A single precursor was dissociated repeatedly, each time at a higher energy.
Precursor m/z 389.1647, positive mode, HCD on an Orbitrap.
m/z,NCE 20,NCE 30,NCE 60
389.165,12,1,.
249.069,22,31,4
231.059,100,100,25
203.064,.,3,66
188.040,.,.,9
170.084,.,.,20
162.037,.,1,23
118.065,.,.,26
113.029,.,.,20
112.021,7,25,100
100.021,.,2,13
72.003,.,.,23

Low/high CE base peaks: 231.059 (C12H11N2OS+) / 112.021 (C5H6NS+).
Q: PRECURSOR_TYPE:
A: [M+H]+
Q: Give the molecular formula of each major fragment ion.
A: 231.059 C12H11N2OS+; 203.064 C11H11N2S+; 118.065 C8H8N+; 113.029 C5H7NS+; 112.021 C5H6NS+; 100.021 C4H6NS+
Q: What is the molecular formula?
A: C19H24N4O3S
Q: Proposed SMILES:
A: COCC(=O)N1CCN(C(=O)c2cccc(NCc3nc(C)cs3)c2)CC1
